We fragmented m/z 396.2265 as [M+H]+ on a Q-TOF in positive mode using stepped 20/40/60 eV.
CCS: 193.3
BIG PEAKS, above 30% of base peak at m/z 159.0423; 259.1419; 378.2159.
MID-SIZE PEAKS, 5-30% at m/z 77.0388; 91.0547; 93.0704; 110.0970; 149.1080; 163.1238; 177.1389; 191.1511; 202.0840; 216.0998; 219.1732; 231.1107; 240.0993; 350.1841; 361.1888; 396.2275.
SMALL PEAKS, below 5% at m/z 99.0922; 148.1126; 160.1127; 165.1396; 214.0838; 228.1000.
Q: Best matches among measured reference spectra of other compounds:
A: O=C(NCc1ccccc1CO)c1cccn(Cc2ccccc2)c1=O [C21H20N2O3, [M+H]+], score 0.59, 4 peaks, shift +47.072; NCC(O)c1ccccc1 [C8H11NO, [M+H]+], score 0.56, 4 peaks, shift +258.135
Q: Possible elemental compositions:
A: C13H30ClF4N7 (+1.2 ppm), C21H28F3N3O (+2.0 ppm), C15H30F5N3O3 (-3.8 ppm); 51 CHNOPSFCl formulas within 10 ppm
Q: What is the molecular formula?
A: C21H28F3N3O
Q: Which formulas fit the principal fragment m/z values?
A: 378.2159 C21H27F3N3+; 259.1419 C13H18F3N2+; 216.0998 C11H13F3N+; 159.0423 C8H6F3+; 110.0970 C7H12N+
Q: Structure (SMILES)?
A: NC1(C(=O)N2CCCN(Cc3ccc(C(F)(F)F)cc3)CC2)CC2(CCC2)C1
